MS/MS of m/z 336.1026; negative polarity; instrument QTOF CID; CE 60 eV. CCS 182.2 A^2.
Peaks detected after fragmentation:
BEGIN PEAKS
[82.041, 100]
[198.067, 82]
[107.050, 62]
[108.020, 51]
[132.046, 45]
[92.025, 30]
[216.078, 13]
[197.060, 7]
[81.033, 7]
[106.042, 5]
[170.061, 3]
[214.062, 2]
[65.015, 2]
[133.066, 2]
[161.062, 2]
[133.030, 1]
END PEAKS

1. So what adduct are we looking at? [M-H]-
2. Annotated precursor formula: C15H18N3O4S-
3. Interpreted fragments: 198.067 C11H8N3O-, 107.050 C7H7O-, 82.041 C3H4N3-
4. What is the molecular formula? C15H19N3O4S
5. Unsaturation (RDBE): 8
6. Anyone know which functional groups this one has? amide, phenol, benzene ring, pyrazole
7. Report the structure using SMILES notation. C(=O)(Nc1ccn(CCS(=O)(=O)CC)n1)c1ccc(C)cc1O
8. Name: N-{1-[2-(ethanesulfonyl)ethyl]-1H-pyrazol-3-yl}-2-hydroxy-4-methylbenzamide
